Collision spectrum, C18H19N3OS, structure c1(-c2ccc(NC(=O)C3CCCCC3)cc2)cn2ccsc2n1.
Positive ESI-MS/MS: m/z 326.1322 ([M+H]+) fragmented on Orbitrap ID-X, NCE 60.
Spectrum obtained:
55.0541  44 <C4H7+> / 83.0854  44 <C6H11+> / 106.0649  4 <C7H8N+> / 117.0572  5 <C8H7N+> / 131.0603  5 / 138.0710  3 / 144.0804  5 <C10H10N+> / 157.0635  3 / 169.0571  5 / 189.0480  9 / 199.0326  6 <C11H7N2S+> / 215.0514  8 / 216.0592  100 <C11H10N3S+> / 217.0431  9 / 326.1323  20 <C18H20N3OS+>
